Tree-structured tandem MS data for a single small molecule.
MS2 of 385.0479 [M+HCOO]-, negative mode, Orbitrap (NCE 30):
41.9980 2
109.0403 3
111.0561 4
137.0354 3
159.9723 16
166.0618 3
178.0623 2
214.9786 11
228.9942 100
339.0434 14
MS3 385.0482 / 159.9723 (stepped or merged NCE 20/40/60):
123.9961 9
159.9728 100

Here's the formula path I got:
C15H15Cl2N4O4-, minus C9H11N3O4 gives C6H4Cl2N-
FORMULA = C14H14Cl2N4O2
SMILES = Cc1noc(C2CN(CC(=O)Nc3ccc(Cl)c(Cl)c3)C2)n1
